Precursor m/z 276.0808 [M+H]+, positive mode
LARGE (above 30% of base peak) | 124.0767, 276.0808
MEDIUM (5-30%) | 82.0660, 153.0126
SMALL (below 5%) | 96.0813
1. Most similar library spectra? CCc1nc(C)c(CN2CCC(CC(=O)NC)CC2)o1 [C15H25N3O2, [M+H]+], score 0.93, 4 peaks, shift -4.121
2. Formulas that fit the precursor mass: C13H13N3O2S (+2.5 ppm), C11H18NO3PS (-3.6 ppm), C10H17ClF3NS (+4.7 ppm), C15H11F2NO2 (-8.2 ppm), C7H13ClF3N5O (-9.3 ppm); 34 CHNOPSFCl formulas within 10 ppm
3. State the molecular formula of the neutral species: C13H13N3O2S
4. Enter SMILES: CC(C)c1cnc(Cn2cnc3ccsc3c2=O)o1
5. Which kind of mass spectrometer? Bruker timsTOF Pro 2
6. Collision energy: 20 eV
7. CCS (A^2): 163.1
